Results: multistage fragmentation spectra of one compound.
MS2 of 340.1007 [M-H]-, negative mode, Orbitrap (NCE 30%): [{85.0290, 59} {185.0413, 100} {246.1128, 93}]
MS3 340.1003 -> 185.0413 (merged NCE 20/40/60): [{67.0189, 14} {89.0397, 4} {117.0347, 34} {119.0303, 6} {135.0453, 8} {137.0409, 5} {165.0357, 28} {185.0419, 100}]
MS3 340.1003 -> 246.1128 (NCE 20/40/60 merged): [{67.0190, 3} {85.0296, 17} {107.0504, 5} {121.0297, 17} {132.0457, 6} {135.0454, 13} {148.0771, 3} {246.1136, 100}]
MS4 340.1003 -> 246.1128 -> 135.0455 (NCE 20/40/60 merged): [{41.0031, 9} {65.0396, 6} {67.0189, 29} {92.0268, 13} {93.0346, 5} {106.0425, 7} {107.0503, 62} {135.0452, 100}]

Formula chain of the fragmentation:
C16H16F2NO5- -(C2F2O2)-> C14H16NO3- -(C6H9NO)-> C8H7O2-
FORMULA	C16H17F2NO5
SMILES	O=C(O)C1(C(=O)N2CCOC(c3cccc(OC(F)F)c3)C2)CC1
